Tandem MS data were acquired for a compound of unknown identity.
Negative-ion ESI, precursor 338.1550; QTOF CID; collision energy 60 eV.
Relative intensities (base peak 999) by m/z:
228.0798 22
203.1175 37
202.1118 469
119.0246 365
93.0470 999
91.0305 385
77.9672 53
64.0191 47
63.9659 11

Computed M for [M-H]-: 338.1550 + 1.0073 = 339.1623
Within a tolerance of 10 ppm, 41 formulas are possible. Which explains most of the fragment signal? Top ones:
C16H23ClFN5 -1.0 ppm, 99%
C14H19F2N7O +1.1 ppm, 97%
C16H25N3O3S +1.8 ppm, 100%
C17H18FN7 +4.4 ppm, 97%
C14H22FN7S -5.5 ppm, 97%
Fragment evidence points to C16H25N3O3S; deviation +1.8 ppm, 6 rings plus double bonds.
Candidate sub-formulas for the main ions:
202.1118 C12H14N2O-, loss of C4H10NO2S
119.0246 C6H3N2O-, loss of C10H21NO2S
93.0470 C5H5N2-, loss of C11H19NO3S
91.0305 C5H3N2-, loss of C11H21NO3S
77.9672 NO2S-, loss of C16H24N2O
Bond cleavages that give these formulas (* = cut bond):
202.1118 *c1ccc(NC(=O)C2CCCCC2)nc1
119.0246 *C(=O)Nc1ccc(*)cn1
93.0470 *Nc1ccc(*)cn1
91.0305 *Nc1ccc(*)cn1
Top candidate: N-[5-(tert-butylsulfamoyl)pyridin-2-yl]cyclohexanecarboxamide, C16H25N3O3S, SMILES CC(C)(C)NS(=O)(=O)c1ccc(NC(=O)C2CCCCC2)nc1
